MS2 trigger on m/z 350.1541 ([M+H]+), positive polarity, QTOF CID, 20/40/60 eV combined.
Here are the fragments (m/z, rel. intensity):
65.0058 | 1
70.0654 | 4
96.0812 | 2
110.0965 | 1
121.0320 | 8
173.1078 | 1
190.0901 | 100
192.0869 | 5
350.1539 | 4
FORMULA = C17H23N3O3S
SMILES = Cc1ccc(-c2noc(CN(C(C)CS(C)(=O)=O)C3CC3)n2)cc1
